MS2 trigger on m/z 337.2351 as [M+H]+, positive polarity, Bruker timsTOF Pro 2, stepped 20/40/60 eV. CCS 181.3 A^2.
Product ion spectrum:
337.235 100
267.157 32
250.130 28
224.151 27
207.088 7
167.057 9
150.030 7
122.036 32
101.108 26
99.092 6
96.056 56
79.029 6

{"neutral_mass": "336.2274", "precursor_ion": "C16H29N6O2+", "fragments": "267.157 C11H19N6O2+; 250.130 C11H16N5O2+; 224.151 C10H18N5O+; 122.036 C5H4N3O+; 96.056 C4H6N3+", "formula": "C16H28N6O2", "rdbe": "6", "groups": "amide; tertiary amine; urea; piperazine; pyrazole", "smiles": "CCC(CC)NC(=O)Nc1ccn(CC(=O)N2CCN(C)CC2)n1"}
